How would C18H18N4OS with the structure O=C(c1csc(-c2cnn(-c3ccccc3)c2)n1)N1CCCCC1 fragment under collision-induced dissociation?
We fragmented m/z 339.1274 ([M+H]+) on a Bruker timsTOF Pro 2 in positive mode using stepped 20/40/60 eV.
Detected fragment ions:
strong (>30%): 182.0721 254.0392 [C13H8N3OS+] 339.1293 [C18H19N4OS+]
medium (5-30%): 155.0613 169.0643 226.0440 [C12H8N3S+] 272.0491
weak (<5%): 104.0504 128.0505 [C9H6N+] 142.0532 [C9H6N2+] 175.0330 [C9H7N2S+] 194.0717
